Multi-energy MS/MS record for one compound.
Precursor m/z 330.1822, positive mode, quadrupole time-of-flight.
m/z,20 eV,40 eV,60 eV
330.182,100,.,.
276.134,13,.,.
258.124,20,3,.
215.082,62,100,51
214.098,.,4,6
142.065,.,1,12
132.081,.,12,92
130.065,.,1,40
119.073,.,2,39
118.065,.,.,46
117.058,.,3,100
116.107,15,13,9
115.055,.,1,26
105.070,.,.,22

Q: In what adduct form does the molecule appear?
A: [M+H]+
Q: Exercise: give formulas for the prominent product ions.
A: 276.134 C14H18N3O3+; 258.124 C14H16N3O2+; 215.082 C12H11N2O2+; 116.107 C6H14NO+; 105.070 C8H9+
Q: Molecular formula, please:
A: C18H23N3O3
Q: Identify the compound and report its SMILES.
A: CCc1ccccc1-n1cc(O)c(C(=O)N2CCOCCC2C)n1
